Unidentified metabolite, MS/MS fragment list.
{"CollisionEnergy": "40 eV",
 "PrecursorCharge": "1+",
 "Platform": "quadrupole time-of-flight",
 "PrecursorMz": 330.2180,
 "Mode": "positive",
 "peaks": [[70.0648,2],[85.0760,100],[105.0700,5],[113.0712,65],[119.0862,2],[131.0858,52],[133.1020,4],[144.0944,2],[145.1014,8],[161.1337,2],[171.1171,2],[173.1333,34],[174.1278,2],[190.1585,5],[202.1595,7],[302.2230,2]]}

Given [M+H]+, one obtains M = 330.2180 - 1.0073 = 329.2107 Da.
Exam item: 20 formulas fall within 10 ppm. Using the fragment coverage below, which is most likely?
C19H27N3O2 +1.2 ppm, 100%
C12H24FN9O +5.9 ppm, 100%
C17H26F3N3 +8.6 ppm, 76%
C15H23N9 +9.4 ppm, 77%
C14H25F2N7 -9.8 ppm, 77%
Rather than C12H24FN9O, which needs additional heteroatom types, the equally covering C19H27N3O2 is selected (+1.2 ppm, RDBE 8).
Main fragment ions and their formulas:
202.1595 C14H20N+, loss of C5H8N2O2
190.1585 C13H20N+, loss of C6H8N2O2
173.1333 C13H17+, loss of C6H11N3O2
145.1014 C11H13+, loss of C8H15N3O2
133.1020 C10H13+, loss of C9H15N3O2
131.0858 C10H11+, loss of C9H17N3O2
113.0712 C5H9N2O+, loss of C14H19NO
105.0700 C8H9+, loss of C11H19N3O2
85.0760 C4H9N2+, loss of C15H19NO2
Fragments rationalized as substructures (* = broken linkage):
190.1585 *N1CCC(c2ccc(C)cc2)C1(C)C
173.1333 *CCC(c1ccc(C)cc1)C(*)(C)C
145.1014 *C(c1ccc(C)cc1)C(*)(C)C
133.1020 *CCC(*)c1ccc(C)cc1
Taken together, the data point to 4-{2-[2,2-dimethyl-3-(4-methylphenyl)pyrrolidin-1-yl]-2-oxoethyl}piperazin-2-one (C19H27N3O2; Cc1ccc(C2CCN(C(=O)CN3CCNC(=O)C3)C2(C)C)cc1).
